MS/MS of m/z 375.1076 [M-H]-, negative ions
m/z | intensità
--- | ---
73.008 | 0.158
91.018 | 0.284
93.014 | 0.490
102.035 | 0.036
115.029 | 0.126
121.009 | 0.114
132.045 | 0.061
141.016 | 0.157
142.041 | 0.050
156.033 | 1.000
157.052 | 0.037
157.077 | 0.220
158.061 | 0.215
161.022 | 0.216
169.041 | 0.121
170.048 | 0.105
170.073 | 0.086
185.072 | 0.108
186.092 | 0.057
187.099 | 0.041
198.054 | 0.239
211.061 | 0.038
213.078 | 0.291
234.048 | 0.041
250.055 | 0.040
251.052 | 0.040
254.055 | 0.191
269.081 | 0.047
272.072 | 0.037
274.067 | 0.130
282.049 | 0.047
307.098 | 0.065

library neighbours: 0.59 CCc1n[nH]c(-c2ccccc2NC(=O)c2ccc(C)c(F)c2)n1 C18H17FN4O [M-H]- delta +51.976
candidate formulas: C18H15F3N4O2 (+0.4 ppm), C15H28Cl2FO3P (+3.1 ppm), C22H23Cl2F (-3.2 ppm), C11H26FN4O3PS2 (-5.1 ppm); 130 CHNOPSFCl formulas within 10 ppm
formula: C18H15F3N4O2
fragments: 213.078 C11H9N4O-, 161.022 C7H4F3O-, 157.077 C10H9N2-, 141.016 C7H3F2O-, 121.009 C7H2FO-, 93.014 C6H2F-, 91.018 C6H3O-, 73.008 C6H-
rdbe: 12
smiles: c1cccc(-c2nc(CC)n[nH]2)c1NC(=O)c1ccc(OC(F)F)c(F)c1
name: 4-(difluoromethoxy)-N-[2-(3-ethyl-1H-1,2,4-triazol-5-yl)phenyl]-3-fluorobenzamide
instrument: Bruker timsTOF Pro 2
collision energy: 60 eV
ccs: 185.3
